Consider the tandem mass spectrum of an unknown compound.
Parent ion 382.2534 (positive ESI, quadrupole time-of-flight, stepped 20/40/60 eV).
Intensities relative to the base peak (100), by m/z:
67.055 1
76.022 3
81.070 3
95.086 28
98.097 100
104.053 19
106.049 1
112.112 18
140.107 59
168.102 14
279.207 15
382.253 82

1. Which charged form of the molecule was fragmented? [M+H]+
2. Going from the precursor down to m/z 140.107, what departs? C12H22N2OS
3. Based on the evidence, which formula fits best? C20H35N3O2S
4. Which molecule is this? 1-acetamido-N-{[1-(thiomorpholin-4-yl)cyclohexyl]methyl}cyclohexane-1-carboxamide
5. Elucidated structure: CC(=O)NC1(C(=O)NCC2(N3CCSCC3)CCCCC2)CCCCC1
